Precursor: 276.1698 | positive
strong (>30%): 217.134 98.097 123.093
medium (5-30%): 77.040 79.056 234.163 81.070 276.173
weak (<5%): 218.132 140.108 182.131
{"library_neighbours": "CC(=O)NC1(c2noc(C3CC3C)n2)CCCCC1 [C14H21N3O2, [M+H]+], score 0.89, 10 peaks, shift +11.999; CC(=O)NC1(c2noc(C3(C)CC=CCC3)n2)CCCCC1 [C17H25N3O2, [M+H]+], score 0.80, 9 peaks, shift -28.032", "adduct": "[M+H]+", "candidate_formulas": "C10H22ClN7 (0.0 ppm), C10H21F4N3O (+1.6 ppm), C15H21N3O2 (-3.1 ppm), C12H22FN3O3 (-7.3 ppm), C14H26ClNO2 (-9.8 ppm); 10 CHNOPSFCl formulas within 10 ppm", "formula": "C15H21N3O2", "groups": "amide", "smiles": "CC(=O)NC1(c2noc(C3CC=CC3)n2)CCCCC1", "instrument": "Bruker timsTOF Pro 2", "collision_energy": "20/40/60 eV combined", "ccs": "162.9"}
